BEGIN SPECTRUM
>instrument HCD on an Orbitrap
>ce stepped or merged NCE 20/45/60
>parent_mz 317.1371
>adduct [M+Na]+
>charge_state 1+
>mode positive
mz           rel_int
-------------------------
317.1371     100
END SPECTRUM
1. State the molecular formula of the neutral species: C17H18N4O
